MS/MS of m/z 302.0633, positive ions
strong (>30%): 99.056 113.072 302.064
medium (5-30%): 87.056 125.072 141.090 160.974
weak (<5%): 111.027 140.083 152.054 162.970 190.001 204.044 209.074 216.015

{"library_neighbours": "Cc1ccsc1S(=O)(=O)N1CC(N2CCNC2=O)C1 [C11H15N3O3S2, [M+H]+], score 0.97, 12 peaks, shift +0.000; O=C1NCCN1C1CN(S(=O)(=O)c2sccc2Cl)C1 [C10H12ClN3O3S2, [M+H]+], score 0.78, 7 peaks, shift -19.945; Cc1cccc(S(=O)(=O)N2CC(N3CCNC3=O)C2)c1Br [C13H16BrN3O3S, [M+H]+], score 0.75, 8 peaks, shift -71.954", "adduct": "[M+H]+", "candidate_formulas": "C11H15N3O3S2 (+1.8 ppm), C8H16FN3O4S2 (-2.0 ppm), C7H13ClFN5O5 (-9.6 ppm); 51 CHNOPSFCl formulas within 10 ppm", "formula": "C11H15N3O3S2", "fragments": "125.072 C6H9N2O+, 113.072 C5H9N2O+, 99.056 C4H7N2O+", "smiles": "Cc1ccc(S(=O)(=O)N2CC(N3CCNC3=O)C2)s1", "instrument": "Bruker timsTOF Pro 2", "collision_energy": "20 eV", "ccs": "162.0"}
